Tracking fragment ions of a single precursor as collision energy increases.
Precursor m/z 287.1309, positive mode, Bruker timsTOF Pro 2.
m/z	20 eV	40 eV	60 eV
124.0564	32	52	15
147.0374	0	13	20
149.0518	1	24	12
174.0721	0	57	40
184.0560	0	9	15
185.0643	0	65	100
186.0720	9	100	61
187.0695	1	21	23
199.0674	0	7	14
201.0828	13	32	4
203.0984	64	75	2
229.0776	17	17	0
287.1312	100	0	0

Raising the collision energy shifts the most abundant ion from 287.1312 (C15H16FN4O+) to 185.0643 (C12H8FN+).
What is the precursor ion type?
[M+H]+
Annotate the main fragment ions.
229.0776 C13H10FN2O+, 203.0984 C12H12FN2+, 201.0828 C12H10FN2+, 186.0720 C12H9FN+, 185.0643 C12H8FN+, 184.0560 C12H7FN+, 174.0721 C11H9FN+, 149.0518 C8H6FN2+
Molecular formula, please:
C15H15FN4O
SMILES:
Cc1noc(C2CCN(c3cccc(F)c3C#N)CC2)n1
